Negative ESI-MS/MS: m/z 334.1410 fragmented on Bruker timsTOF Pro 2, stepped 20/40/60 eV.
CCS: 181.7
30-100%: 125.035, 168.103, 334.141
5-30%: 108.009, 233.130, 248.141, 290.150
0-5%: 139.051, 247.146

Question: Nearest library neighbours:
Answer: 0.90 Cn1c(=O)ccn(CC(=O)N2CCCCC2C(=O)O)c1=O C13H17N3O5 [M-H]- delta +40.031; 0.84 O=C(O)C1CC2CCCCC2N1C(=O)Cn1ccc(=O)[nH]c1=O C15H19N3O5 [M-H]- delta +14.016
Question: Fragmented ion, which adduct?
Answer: [M-H]-
Question: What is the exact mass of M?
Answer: 335.1481
Question: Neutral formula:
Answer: C16H21N3O5
Question: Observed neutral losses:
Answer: CO2 (carbon dioxide) to 290.150
Question: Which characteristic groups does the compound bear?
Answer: carboxylic acid; amide; pyrrolidine; pyrimidine
Question: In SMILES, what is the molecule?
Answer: O=C(O)C1CC2CCCCC2N1C(=O)Cn1ccc(=O)n(C)c1=O
